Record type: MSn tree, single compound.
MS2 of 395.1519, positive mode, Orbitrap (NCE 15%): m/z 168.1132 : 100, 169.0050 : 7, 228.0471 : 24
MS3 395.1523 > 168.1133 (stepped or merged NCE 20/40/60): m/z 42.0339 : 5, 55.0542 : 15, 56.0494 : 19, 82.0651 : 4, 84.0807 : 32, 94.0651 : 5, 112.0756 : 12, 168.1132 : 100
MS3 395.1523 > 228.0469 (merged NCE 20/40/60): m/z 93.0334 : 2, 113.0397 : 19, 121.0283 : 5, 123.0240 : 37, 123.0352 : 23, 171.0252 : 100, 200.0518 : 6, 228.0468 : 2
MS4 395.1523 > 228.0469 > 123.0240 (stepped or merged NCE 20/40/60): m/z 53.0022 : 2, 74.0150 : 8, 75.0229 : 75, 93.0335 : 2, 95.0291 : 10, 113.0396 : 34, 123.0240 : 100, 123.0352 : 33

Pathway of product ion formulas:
C18H21F2N4O4+ -(C10H7F2NO3)-> C8H14N3O+
C18H21F2N4O4+ -(C8H13N3O)-> C10H8F2NO3+ -(C3H4FNO2)-> C7H4FO+
1. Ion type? [M+H]+
2. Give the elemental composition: C18H20F2N4O4
3. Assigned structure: Cc1noc(C2CCN(C(=O)CNC(=O)c3ccccc3OC(F)F)CC2)n1
